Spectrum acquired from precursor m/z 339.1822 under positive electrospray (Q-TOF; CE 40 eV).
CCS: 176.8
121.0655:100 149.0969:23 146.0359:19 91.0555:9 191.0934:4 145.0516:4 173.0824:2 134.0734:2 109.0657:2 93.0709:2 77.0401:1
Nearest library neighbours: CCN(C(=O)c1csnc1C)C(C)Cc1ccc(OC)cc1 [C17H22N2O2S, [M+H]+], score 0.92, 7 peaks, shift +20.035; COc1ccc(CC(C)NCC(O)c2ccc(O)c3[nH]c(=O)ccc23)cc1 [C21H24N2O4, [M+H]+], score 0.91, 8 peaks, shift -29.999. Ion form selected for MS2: [M+H]+. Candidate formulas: C19H22N4O2 (+1.9 ppm), C15H30O6S (-4.1 ppm), C14H23ClN8 (+4.4 ppm), C13H27ClN4O4 (+8.4 ppm), C16H23F5N2 (-9.5 ppm); 39 CHNOPSFCl formulas within 10 ppm. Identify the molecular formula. C19H22N4O2. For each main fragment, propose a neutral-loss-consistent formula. 191.0934 C9H11N4O+; 149.0969 C10H13O+; 146.0359 C7H4N3O+; 121.0655 C8H9O+; 91.0555 C7H7+. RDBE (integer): 11. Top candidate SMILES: CCN(C(=O)c1cn2cccnc2n1)C(C)Cc1ccc(OC)cc1.
